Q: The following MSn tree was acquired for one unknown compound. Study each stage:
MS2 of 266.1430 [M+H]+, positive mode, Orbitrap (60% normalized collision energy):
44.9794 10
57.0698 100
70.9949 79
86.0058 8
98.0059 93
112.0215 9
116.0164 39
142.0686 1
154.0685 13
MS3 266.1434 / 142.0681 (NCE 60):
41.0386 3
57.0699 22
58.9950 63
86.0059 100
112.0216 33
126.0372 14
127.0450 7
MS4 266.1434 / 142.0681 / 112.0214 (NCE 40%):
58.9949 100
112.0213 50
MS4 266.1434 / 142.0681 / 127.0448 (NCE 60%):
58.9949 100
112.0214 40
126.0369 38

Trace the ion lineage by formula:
C12H20N5S+, minus C5H8N4 gives C7H12NS+, minus C2H6 gives C5H6NS+
C12H20N5S+, minus C5H8N4 gives C7H12NS+, minus CH3 gives C6H9NS+
Formula	C12H19N5S
Smiles	CC(N)c1cn(Cc2csc(C(C)(C)C)n2)nn1
